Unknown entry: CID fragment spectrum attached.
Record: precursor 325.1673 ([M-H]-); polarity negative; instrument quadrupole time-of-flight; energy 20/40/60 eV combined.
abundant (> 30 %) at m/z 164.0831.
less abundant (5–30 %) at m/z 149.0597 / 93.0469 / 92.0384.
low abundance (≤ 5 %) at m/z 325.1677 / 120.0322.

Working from [M-H]-: M = 325.1673 + 1.0073 = 326.1746 Da.
Formula: C18H22N4O2, +0.9 ppm, RDBE 10 (one of 33 candidates at 10 ppm).
Key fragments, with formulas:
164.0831 C8H10N3O-, loss of C10H11NO
93.0469 C5H5N2-, loss of C13H16N2O2
92.0384 C5H4N2-, loss of C13H17N2O2
Parts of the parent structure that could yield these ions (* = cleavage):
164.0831 *Nc1ccnc(C(=O)N(C)C)c1
93.0469 *Nc1ccnc(*)c1
92.0384 *Nc1ccnc(*)c1
What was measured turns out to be C(NC(=O)Nc1ccnc(C(=O)N(C)C)c1)c1ccccc1CC, i.e. C18H22N4O2.
